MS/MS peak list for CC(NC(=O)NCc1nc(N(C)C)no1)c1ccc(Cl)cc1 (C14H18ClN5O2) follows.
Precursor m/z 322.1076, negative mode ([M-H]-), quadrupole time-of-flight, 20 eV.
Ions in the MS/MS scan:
71.0249	11
97.0046	11
111.0010	4
141.0781	4
165.0001	5
180.0222	66
197.0477	2
209.0491	100
322.1073	34
